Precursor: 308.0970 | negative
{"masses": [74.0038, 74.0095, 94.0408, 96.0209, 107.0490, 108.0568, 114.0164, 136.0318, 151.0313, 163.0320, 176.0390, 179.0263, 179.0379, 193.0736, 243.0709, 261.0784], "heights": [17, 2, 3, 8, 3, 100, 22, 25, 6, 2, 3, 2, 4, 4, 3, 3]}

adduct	[M-H]-
neutral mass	309.1037
formula	C13H13F2N5O2
smiles	O=C(NCC1CCC(c2ncn[nH]2)O1)c1ncc(F)cc1F
name	3,5-difluoro-N-{[(2R,5S)-5-(1H-1,2,4-triazol-5-yl)oxolan-2-yl]methyl}pyridine-2-carboxamide
instrument	Bruker timsTOF Pro 2
collision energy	40 eV
ccs	163.2
